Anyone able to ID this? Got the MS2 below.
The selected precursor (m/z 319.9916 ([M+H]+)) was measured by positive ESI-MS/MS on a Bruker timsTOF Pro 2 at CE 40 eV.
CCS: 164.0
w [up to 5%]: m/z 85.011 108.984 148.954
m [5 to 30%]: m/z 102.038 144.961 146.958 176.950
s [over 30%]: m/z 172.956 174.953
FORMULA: C12H11Cl2NO3S
SMILES: O=C(NC1(C(=O)O)CCSC1)c1cc(Cl)ccc1Cl
